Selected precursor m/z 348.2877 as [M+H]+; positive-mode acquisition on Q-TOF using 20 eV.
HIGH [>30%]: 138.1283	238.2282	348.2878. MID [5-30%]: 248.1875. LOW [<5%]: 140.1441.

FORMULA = C18H33N7
GROUPS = tertiary amine; piperidine; piperazine
SMILES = CC(c1nnnn1C1CC1)N1CCC(C)(CN2CCN(C)CC2)CC1
